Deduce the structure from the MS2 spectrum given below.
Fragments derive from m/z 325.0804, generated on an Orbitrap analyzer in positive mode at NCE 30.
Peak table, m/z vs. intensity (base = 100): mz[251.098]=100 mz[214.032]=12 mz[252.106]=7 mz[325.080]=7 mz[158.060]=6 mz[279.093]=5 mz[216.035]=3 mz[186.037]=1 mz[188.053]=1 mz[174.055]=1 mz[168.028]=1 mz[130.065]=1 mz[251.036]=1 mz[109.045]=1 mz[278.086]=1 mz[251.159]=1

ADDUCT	[M+H]+
FORMULA	C18H13FN2OS
SMILES	O=C1CSC(c2ccc3ccccc3n2)N1c1ccc(F)cc1
